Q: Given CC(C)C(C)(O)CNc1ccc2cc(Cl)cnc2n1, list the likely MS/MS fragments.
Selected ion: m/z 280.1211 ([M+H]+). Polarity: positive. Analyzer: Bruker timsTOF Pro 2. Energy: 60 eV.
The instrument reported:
100.019, 8
127.030, 5 C8H3N2+
135.995, 25
152.014, 4
153.022, 4
163.006, 100 C8H4ClN2+
165.021, 6 C8H6ClN2+
179.029, 5
180.033, 13 C8H7ClN3+
191.038, 3
192.033, 10 C9H7ClN3+
204.033, 19 C10H7ClN3+
217.040, 3
218.048, 4 C11H9ClN3+
